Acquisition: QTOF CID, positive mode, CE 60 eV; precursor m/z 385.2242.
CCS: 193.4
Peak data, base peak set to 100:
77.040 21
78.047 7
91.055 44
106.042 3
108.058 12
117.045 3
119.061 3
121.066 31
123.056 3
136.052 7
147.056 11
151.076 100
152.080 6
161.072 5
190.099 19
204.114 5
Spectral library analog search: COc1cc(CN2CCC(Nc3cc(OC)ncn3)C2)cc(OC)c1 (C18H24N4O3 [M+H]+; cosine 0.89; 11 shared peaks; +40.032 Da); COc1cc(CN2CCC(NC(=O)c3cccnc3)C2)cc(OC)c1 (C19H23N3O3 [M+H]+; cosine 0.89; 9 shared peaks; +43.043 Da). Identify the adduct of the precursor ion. [M+H]+. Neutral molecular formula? C21H28N4O3. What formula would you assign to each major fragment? 190.099 C10H12N3O+, 151.076 C9H11O2+, 121.066 C8H9O+, 91.055 C7H7+, 77.040 C6H5+. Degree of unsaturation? 10. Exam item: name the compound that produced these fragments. 6-({1-[(3,5-dimethoxyphenyl)methyl]pyrrolidin-3-yl}amino)-N,N-dimethylpyridine-3-carboxamide. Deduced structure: COc1cc(CN2CCC(Nc3ccc(C(=O)N(C)C)cn3)C2)cc(OC)c1.
